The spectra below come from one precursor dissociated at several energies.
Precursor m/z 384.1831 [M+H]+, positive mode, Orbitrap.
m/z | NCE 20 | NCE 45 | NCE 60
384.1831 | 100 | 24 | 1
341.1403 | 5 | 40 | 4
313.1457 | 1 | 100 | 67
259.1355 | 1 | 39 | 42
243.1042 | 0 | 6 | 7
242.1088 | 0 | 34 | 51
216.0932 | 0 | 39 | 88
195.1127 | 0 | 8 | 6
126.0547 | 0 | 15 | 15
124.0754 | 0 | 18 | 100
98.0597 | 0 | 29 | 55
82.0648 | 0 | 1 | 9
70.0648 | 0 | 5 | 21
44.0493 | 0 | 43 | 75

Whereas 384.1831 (C20H23FN5O2+) is the most intense fragment under gentle conditions, 124.0754 (C7H10NO+) prevails under harsh ones.
Q: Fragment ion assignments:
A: 341.1403 C18H18FN4O2+; 313.1457 C17H18FN4O+; 259.1355 C14H16FN4+; 242.1088 C14H13FN3+; 216.0932 C12H11FN3+; 126.0547 C6H8NO2+; 124.0754 C7H10NO+; 98.0597 C5H8NO+
Q: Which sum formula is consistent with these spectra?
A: C20H22FN5O2
Q: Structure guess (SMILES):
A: CN1CC(C(=O)N2CCN(c3ncnc(-c4ccccc4)c3F)CC2)CC1=O
Q: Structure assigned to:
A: 4-[4-(5-Fluoro-6-phenylpyrimidin-4-yl)piperazine-1-carbonyl]-1-methylpyrrolidin-2-one
